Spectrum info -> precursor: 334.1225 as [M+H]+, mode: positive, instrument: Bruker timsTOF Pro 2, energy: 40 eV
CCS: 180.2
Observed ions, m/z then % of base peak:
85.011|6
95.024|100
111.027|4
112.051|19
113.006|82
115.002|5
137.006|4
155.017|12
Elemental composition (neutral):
C16H19N3O3S
Structure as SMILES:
O=C(O)CC(NC(=O)c1ccnn1C1CCCC1)c1cccs1
Compound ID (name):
3-[(1-cyclopentyl-1H-pyrazol-5-yl)formamido]-3-(thiophen-2-yl)propanoic acid
